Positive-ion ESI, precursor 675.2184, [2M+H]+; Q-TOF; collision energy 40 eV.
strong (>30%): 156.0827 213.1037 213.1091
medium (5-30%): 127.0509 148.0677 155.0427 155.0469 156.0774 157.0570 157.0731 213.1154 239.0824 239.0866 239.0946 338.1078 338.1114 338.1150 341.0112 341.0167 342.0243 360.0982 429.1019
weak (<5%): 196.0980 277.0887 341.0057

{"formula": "C13H15F4N3O3", "smiles": "O=C(CNC(=O)NCCOc1ccc(F)cc1)NCC(F)(F)F"}
